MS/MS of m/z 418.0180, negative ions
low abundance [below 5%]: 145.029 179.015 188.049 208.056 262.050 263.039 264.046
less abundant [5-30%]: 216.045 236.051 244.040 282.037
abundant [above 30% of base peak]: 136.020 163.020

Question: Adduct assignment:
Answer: [M-H]-
Question: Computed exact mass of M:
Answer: 419.0251
Question: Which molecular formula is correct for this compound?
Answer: C17H10F5NO4S
Question: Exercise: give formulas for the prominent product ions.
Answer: 282.037 C16H6F2NO2-, 208.056 C14H7FN-, 163.020 C9H4FO2-, 136.020 C7H3FNO-
Question: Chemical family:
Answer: Organooxygen compounds / Ethers
Question: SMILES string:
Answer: N#Cc1cc(F)cc(Oc2ccc(S(=O)(=O)C(F)F)c3c2CC(F)(F)C3O)c1
Question: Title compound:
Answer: (Rac)-PT2399
Question: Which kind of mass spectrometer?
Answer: Orbitrap ID-X
Question: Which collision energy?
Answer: 60% (normalized)
